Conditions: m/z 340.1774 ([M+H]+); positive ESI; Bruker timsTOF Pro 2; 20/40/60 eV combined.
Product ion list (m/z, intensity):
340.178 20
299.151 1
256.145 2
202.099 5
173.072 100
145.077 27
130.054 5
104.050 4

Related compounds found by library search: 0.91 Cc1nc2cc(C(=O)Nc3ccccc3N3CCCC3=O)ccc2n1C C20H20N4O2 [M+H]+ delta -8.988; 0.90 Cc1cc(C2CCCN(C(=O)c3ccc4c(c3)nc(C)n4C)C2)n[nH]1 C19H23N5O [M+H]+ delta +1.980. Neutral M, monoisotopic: 339.1695. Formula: C18H21N5O2. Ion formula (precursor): C18H22N5O2+. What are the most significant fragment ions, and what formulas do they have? 202.099 C11H12N3O+; 173.072 C10H9N2O+; 145.077 C9H9N2+; 130.054 C8H6N2+. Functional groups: amide, benzene ring, piperidine, imidazole. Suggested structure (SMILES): Cc1noc(C2CCN(C(=O)c3ccc4c(c3)nc(C)n4C)CC2)n1.
